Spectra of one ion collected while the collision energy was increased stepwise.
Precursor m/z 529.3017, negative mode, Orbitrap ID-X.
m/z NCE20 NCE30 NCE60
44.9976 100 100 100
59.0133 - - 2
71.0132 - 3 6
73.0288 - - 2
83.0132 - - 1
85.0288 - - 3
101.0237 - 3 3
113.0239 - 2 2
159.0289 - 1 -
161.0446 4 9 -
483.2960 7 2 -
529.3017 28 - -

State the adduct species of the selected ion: [M+HCOO]-
Major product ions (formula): 44.9976 CHO2-
Assigned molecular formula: C26H44O8
To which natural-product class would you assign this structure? Terpenoids > Diterpenoids > Pimarane and Isopimarane diterpenoids
Chemical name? Darutoside
Top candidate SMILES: CC1(C(O)CO)C=C2CCC3C(C)(C)C(OC4OC(CO)C(O)C(O)C4O)CCC3(C)C2CC1
What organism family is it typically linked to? Asteraceae
